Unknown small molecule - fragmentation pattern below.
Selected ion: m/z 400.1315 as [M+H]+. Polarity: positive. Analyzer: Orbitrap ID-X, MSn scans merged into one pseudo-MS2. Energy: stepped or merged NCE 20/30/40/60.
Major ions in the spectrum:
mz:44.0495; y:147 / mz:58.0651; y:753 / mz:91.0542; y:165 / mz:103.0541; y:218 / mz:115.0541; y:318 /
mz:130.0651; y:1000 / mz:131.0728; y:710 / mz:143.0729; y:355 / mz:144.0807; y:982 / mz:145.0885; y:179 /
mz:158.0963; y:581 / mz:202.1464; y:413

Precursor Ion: C18H21F3N3O2S+
Formula: C18H20F3N3O2S
Rdbe: 9
Smiles: Cc1ccc2c(c1)C1CN(C)CCC1N2S(=O)(=O)c1c[nH]c(C(F)(F)F)c1
